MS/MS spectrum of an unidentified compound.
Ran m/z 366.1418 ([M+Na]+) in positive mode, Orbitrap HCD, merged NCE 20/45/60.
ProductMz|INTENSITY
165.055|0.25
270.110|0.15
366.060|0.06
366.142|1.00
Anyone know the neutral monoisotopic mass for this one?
343.1532
PRECURSOR_FORMULA:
C18H21N3NaO4+
MolecularFormula:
C18H21N3O4
What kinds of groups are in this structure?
amide, methoxy, benzene ring, piperidine
Which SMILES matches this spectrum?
COc1cccc(C(=O)N2CCCC(Oc3cccnn3)C2)c1OC
